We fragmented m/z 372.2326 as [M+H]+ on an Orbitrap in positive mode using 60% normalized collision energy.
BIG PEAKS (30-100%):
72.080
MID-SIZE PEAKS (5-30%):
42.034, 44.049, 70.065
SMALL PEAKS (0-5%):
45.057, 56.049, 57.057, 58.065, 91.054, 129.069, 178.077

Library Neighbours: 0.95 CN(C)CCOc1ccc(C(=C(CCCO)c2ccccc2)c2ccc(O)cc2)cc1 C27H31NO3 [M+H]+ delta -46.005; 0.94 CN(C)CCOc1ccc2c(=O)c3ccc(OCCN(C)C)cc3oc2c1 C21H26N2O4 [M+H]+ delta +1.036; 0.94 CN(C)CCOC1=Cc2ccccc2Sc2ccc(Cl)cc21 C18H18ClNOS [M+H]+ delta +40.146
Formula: C26H29NO
Diagnostic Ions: 58.065 = dimethyliminium
Rdbe: 13
Class: Phenylpropanoids and polyketides > Stilbenes
Groups: tertiary amine, benzene ring
Smiles: CCC(=C(c1ccccc1)c1ccc(OCCN(C)C)cc1)c1ccccc1
Name: tamoxifen
